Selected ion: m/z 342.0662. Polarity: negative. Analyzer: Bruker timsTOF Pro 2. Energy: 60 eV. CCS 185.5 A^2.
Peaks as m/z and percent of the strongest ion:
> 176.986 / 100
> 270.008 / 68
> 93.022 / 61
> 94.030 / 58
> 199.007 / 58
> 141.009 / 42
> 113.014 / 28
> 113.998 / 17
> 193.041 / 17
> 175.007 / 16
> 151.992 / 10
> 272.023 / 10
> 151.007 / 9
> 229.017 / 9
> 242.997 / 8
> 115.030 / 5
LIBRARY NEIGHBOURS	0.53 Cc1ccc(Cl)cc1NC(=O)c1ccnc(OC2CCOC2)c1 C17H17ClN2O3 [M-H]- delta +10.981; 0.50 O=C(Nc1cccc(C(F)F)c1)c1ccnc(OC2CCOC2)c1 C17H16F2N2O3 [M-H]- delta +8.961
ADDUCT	[M-H]-
FORMULA	C17H14ClN3O3
RDBE	12
GROUPS	amide; nitrile; benzene ring; pyridine; aryl chloride
SMILES	N#Cc1ccc(NC(=O)c2ccnc(OC3CCOC3)c2)cc1Cl
